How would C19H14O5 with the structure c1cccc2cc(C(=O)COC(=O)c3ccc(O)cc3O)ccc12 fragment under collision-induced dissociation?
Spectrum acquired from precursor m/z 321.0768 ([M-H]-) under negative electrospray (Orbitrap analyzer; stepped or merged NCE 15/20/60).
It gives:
mz[41.003]=3 <C2HO->
mz[65.003]=2
mz[91.018]=100 <C6H3O->
mz[135.008]=99 <C7H3O3->
mz[153.019]=70 <C7H5O4->
mz[321.076]=8 <C19H13O5->
